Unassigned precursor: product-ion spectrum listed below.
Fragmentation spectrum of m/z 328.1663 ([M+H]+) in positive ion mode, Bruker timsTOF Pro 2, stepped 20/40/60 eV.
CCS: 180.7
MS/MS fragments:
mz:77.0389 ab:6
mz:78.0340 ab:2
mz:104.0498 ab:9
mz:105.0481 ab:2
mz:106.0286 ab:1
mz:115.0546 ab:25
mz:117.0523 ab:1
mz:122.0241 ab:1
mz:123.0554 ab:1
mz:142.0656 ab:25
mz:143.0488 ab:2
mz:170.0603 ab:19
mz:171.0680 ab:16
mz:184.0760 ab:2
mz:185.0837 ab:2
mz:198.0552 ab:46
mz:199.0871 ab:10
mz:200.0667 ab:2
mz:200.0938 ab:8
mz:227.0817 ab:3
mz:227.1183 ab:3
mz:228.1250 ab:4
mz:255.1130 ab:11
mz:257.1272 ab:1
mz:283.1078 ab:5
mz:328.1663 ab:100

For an [M+H]+ ion, the uncharged species has mass 328.1663 - 1.0073 = 327.1590 Da.
Candidate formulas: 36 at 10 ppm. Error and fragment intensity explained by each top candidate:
C9H23FN7O3P +1.9 ppm, 79%
C18H21N3O3 +2.2 ppm, 91%
C13H22ClN7O +4.9 ppm, 57%
C12H22N7O2P +5.4 ppm, 56%
C11H18FN9O2 +7.0 ppm, 86%
Of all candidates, C18H21N3O3 explains the product ions best (+2.2 ppm, RDBE 10).
Observed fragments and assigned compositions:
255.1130 C15H15N2O2+, loss of C3H7NO
200.0938 C12H12N2O+, loss of C6H10NO2
199.0871 C12H11N2O+, loss of C6H11NO2
198.0552 C12H8NO2+, loss of C6H14N2O
171.0680 C11H9NO+, loss of C7H13N2O2
170.0603 C11H8NO+, loss of C7H14N2O2
142.0656 C10H8N+, loss of C8H14N2O3
Matched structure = N-ethyl-2-[N-ethyl-1-(2-phenoxypyridin-4-yl)formamido]acetamide, C18H21N3O3, c1ccc(Oc2cc(C(=O)N(CC)CC(=O)NCC)ccn2)cc1
